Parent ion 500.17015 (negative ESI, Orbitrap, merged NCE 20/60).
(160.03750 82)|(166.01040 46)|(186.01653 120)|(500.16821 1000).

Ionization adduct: [M-H]-. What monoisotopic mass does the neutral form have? 501.1776. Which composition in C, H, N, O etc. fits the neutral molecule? C28H22F3N5O. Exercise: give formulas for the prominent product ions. 166.01040 C8H2F2NO-, 160.03750 C7H5F3N-. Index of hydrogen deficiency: 19. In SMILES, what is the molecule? Cc1ccc(C(=O)Nc2cccc(C(F)(F)F)c2)cc1-c1ccc2c(-c3cnn(C4CC4)c3)n[nH]c2c1. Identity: FGFR1/DDR2 inhibitor 1.
